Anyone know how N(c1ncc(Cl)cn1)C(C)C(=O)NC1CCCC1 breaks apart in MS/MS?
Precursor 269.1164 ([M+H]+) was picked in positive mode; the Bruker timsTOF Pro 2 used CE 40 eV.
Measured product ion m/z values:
strong (>30%): 156.0330 [C6H7ClN3+]
medium (5-30%): 114.0109 129.0219
weak (<5%): 130.0180 [C4H5ClN3+]
